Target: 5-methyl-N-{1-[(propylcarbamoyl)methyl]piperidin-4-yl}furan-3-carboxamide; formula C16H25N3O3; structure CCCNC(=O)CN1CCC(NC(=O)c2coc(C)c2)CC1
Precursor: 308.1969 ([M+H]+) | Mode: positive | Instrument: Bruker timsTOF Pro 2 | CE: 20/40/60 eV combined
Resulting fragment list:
|| m/e || Intensity ||
|| 81.034 || 3 ||
|| 96.081 || 12 ||
|| 109.029 || 70 ||
|| 113.108 || 3 ||
|| 129.103 || 2 ||
|| 178.087 || 34 ||
|| 183.150 || 12 ||
|| 192.102 || 3 ||
|| 221.129 || 46 ||
|| 308.197 || 100 ||
